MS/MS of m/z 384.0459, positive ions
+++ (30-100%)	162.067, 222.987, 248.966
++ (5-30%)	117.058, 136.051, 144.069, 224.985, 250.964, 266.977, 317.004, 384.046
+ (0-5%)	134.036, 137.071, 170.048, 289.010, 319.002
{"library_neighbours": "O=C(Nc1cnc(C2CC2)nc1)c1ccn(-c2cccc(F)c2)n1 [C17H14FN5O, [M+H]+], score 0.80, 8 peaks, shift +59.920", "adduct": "[M+H]+", "formula": "C17H14BrN5O", "fragments": "248.966 C10H6BrN2O+; 222.987 C9H8BrN2+; 170.048 C8H4N5+; 162.067 C8H8N3O+; 144.069 C9H8N2+; 136.051 C6H6N3O+; 134.036 C6H4N3O+", "smiles": "O=C(Nc1cnc(C2CC2)nc1)c1cn(-c2ccc(Br)cc2)cn1", "name": "1-(4-bromophenyl)-N-(2-cyclopropylpyrimidin-5-yl)-1H-imidazole-4-carboxamide", "instrument": "Bruker timsTOF Pro 2", "collision_energy": "40 eV", "ccs": "192.3"}
